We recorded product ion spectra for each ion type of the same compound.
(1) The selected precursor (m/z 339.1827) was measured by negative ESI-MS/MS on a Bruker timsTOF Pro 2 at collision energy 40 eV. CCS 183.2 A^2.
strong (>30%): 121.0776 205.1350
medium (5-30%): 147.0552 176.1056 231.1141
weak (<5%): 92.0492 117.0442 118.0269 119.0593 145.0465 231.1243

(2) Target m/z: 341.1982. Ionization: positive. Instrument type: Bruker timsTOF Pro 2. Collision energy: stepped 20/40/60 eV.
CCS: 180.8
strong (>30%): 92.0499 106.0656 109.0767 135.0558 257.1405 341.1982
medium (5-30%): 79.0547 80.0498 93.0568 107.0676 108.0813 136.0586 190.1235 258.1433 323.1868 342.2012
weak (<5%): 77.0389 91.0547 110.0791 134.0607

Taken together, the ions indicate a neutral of 340.1900 from 339.1827 as [M-H]-, 340.1909 from 341.1982 as [M+H]+.
FORMULA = C19H24N4O2
FRAGMENTS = from the [M+H]+ precursor, 257.1405 C14H17N4O+; 135.0558 C7H7N2O+; 109.0767 C6H9N2+; 106.0656 C7H8N+; 92.0499 C6H6N+
SMILES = n1cccc(CNC(=O)NCc2cccc(NC(=O)CC(C)C)c2)c1
